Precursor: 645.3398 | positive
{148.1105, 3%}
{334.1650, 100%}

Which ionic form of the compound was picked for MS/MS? [2M+Na]+. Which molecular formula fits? C17H21N5O. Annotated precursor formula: C34H42N10NaO2+. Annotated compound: 2-cyclopentyl-N-(2-phenyl-2H-1,2,3-triazol-4-yl)azetidine-1-carboxamide. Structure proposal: O=C(Nc1cnn(-c2ccccc2)n1)N1CCC1C1CCCC1. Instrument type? Bruker timsTOF Pro 2. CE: 40 eV. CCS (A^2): 251.4.
